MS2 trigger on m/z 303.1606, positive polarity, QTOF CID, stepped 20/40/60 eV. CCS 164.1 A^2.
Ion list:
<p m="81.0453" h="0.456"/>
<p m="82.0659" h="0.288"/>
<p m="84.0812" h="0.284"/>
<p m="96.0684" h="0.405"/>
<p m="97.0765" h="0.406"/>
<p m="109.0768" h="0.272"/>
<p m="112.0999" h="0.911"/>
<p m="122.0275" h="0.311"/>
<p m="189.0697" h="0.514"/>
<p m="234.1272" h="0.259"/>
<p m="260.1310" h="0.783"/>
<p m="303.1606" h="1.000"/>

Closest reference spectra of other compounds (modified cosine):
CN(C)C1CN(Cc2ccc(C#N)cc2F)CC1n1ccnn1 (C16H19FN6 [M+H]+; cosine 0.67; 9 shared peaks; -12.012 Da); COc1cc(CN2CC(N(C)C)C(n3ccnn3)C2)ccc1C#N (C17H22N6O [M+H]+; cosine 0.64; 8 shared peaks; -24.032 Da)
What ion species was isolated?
[M+H]+
Candidate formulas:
C9H16F2N10 (+1.9 ppm), C11H22N6O2S (+2.7 ppm), C18H22O4 (+5.0 ppm), C13H23ClN4O2 (+7.8 ppm), C12H23N4O3P (+8.4 ppm); 25 CHNOPSFCl formulas within 10 ppm
Molecular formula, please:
C11H22N6O2S
Give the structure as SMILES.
CN(C)C1CN(CCNS(C)(=O)=O)CC1n1ccnn1
